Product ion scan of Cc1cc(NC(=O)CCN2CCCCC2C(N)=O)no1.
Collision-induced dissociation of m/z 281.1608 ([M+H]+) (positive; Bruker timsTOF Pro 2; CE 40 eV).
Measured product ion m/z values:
strong (>30%): 84.081
medium (5-30%): 96.081 113.108 141.103
weak (<5%): 99.056 153.066
Collision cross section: 164.0
